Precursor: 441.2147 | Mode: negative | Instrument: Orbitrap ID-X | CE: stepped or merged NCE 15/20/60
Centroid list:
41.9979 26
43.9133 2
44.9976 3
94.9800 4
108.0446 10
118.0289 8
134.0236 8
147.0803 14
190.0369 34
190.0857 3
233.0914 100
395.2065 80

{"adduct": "[M+HCOO]-", "formula": "C22H28N4O3", "smiles": "CC(C)C(NC(=O)N1CCN(c2ccccc2)CC1)C(=O)Nc1ccc(O)cc1"}
